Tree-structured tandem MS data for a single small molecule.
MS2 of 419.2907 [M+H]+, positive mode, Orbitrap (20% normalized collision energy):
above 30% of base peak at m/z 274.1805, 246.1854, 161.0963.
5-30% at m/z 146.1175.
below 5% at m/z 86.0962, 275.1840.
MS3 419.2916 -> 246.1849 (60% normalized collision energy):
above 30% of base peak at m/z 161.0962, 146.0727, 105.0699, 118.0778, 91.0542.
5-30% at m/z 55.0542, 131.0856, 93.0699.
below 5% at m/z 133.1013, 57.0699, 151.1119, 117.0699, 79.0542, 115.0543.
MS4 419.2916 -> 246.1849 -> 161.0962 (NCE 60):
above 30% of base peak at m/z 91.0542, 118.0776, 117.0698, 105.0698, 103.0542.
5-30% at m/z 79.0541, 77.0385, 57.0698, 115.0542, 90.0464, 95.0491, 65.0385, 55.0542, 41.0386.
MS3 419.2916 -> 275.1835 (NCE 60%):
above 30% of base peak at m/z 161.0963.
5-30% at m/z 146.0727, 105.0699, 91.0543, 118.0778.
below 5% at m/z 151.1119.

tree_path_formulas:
C24H39N2O4+ -(C8H15NO3)-> C16H24NO+ -(C5H11N)-> C11H13O+
1. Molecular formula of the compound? C24H38N2O4
2. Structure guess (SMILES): COC(=O)C(CC(C)C)NC(=O)C(CC(C)C)NC(=O)c1ccc(C(C)(C)C)cc1
3. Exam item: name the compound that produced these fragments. methyl N-((4-tert-butylphenyl)carbonyl)leucylleucinate
